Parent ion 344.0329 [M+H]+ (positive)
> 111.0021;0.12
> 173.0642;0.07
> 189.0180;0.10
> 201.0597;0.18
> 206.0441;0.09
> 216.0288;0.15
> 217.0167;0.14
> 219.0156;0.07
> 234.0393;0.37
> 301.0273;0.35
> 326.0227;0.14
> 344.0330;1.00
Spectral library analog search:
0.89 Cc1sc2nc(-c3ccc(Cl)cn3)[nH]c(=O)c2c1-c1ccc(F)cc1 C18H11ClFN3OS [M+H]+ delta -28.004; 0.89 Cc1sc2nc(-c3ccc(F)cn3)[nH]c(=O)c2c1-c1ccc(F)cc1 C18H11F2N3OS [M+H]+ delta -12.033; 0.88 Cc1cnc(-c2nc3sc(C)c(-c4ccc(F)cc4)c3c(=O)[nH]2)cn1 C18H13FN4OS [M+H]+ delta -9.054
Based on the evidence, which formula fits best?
C16H10FN3OS2
Which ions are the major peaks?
326.0227 C16H9FN3S2+
What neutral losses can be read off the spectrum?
H2O (water) to 326.0227
Groups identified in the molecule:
benzene ring, thiophene, pyrimidine, aryl fluoride
Annotation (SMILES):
c1cc(-c2c(C)sc3nc(-c4ccsn4)[nH]c(=O)c23)ccc1F
MS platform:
Bruker timsTOF Pro 2
Collision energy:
40 eV
Collision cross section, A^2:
173.1
